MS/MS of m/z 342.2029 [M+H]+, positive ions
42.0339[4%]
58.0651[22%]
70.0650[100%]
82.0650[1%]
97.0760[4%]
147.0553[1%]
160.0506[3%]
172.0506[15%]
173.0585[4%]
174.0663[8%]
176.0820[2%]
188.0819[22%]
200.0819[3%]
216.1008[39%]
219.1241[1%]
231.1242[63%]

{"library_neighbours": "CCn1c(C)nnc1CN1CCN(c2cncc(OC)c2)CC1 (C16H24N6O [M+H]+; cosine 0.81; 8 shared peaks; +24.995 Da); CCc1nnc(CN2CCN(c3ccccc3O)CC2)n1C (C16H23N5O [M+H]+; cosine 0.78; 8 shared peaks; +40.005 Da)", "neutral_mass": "341.1964", "formula": "C17H23N7O", "fragments": "231.1242 C12H15N4O+; 216.1008 C11H12N4O+; 70.0650 C4H8N+", "smiles": "CC(C)c1n[nH]c(CN2CCN(c3cccc4[nH]c(=O)[nH]c34)CC2)n1", "instrument": "Orbitrap ID-X", "collision_energy": "NCE 45%"}
